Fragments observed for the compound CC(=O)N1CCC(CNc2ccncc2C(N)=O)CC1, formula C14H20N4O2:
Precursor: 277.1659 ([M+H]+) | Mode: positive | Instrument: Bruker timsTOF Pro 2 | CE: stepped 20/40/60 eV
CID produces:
#1 78.0339, 5 <C5H4N+>
#2 79.0421, 4 <C5H5N+>
#3 80.0495, 3 <C5H6N+>
#4 81.0578, 4 <C5H7N+>
#5 96.0811, 44 <C6H10N+>
#6 98.0969, 34 <C6H12N+>
#7 121.0400, 10 <C6H5N2O+>
#8 123.0554, 8 <C6H7N2O+>
#9 138.0921, 5 <C8H12NO+>
#10 218.1292, 15 <C12H16N3O+>
#11 260.1402, 28 <C14H18N3O2+>
#12 277.1668, 100 <C14H21N4O2+>
Collision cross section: 169.1
